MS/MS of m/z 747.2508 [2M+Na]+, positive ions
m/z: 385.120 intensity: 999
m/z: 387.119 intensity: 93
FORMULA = C18H22N2O4S
PRECURSOR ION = C36H44N4NaO8S2+
INSTRUMENT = Bruker timsTOF Pro 2
COLLISION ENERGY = 40 eV
CCS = 278.1
